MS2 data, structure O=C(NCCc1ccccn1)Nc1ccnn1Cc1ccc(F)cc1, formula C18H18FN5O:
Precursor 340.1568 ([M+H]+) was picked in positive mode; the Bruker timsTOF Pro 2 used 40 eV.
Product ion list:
[78.0346, 2%],[94.0654, 7%] C6H8N+,[106.0654, 64%] C7H8N+,[109.0452, 100%] C7H6F+,[123.0920, 15%] C7H11N2+,[149.0713, 15%] C8H9N2O+
